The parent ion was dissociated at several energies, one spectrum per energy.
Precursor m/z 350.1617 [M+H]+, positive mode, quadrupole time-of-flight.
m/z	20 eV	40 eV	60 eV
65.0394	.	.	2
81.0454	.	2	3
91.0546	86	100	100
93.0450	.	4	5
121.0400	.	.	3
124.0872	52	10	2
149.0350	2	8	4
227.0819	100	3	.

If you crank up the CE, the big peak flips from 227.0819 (C13H11N2O2+) to 91.0546 (C7H7+).
1. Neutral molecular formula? C19H19N5O2
2. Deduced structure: C(=O)(Nc1ccnc(OCc2ccccc2)c1)N(C)Cc1cnccn1
